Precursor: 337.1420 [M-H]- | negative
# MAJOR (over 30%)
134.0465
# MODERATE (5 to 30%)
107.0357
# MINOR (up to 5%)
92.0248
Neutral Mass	338.1491
Candidate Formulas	C17H18N6O2 (+0.5 ppm), C10H23F4N4O2P (-0.6 ppm), C9H19F5N6O2 (+0.9 ppm), C15H31O2PS2 (-3.1 ppm), C22H20F2O (+3.1 ppm); 28 CHNOPSFCl formulas within 5 ppm
Formula	C17H18N6O2
Fragments	134.0465 C5H4N5-
Smiles	Nc1ncnc2c1ncn2CCC(=O)NC1COc2ccccc2C1
Instrument	Orbitrap ID-X
Collision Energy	NCE 60%
